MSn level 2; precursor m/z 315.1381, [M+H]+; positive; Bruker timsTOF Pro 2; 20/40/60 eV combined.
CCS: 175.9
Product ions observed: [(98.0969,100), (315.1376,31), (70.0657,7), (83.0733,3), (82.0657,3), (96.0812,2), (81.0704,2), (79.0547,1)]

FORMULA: C14H22N2O4S
RDBE: 5
GROUPS: methoxy, secondary amine, sulfonamide, benzene ring, piperidine
SMILES: COc1cc(OC)cc(S(=O)(=O)NC2CCCNC2C)c1
